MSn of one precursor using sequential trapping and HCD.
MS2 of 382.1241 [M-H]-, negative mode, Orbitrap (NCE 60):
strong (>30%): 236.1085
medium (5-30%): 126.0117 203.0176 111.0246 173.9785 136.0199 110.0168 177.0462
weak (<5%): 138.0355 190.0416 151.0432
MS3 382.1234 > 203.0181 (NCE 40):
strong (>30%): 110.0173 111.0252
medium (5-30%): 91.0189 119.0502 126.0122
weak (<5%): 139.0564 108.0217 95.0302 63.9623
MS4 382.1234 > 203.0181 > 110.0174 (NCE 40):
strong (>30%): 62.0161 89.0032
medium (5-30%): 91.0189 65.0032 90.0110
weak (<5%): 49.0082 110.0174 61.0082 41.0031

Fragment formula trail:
C17H21FN3O4S- -(C9H13N3O)-> C8H8FO3S- -(C2H5O2S)-> C6H3FO-
Question: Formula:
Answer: C17H22FN3O4S
Question: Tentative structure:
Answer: CCOc1ccc(S(=O)(=O)Nc2cnn(CC3CCOCC3)c2)cc1F
